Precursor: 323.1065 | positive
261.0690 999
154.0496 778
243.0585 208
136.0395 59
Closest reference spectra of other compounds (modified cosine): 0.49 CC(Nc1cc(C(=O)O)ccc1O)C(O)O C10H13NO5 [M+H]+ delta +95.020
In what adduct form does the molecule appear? [M+H]+
Neutral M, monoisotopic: 322.0987
Formulas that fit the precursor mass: C15H18N2O4S (+1.5 ppm), C7H18Cl2F2N8 (-2.3 ppm), C10H13F3N6O3 (-2.8 ppm), C10H19ClN6O2S (+4.2 ppm), C12H17ClF2N4O2 (-4.9 ppm); 38 CHNOPSFCl formulas within 5 ppm
State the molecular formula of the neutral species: C15H18N2O4S
What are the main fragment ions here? 261.0690 C13H13N2O2S+, 243.0585 C13H11N2OS+, 136.0395 C7H6NO2+
What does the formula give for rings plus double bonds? 8
Which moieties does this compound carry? amide, alcohol, pyridine, thiophene
Deduced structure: c1ccc(C(CNC(=O)c2cccn(C)c2=O)OCCO)s1
Instrument: Orbitrap ID-X
Energy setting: NCE 20%
